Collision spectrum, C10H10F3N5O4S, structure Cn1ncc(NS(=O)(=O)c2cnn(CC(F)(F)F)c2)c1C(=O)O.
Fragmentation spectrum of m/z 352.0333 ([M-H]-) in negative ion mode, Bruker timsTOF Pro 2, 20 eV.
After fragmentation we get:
148.025=0.03,
149.033=0.06 "C5H4F3N2-",
308.044=1.00 "C9H9F3N5O2S-",
309.016=0.09,
352.035=0.16 "C10H9F3N5O4S-"
